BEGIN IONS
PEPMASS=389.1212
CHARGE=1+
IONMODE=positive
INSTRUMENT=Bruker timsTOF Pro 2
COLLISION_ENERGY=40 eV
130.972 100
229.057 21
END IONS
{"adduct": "[M+H]+", "neutral_mass": "388.1125", "formula": "C19H21ClN4OS", "smiles": "n1(C)c(CN2CCN(Cc3ccc(Cl)s3)CC2)nc2ccccc2c1=O", "name": "2-({4-[(5-chlorothiophen-2-yl)methyl]piperazin-1-yl}methyl)-3-methyl-3,4-dihydroquinazolin-4-one"}
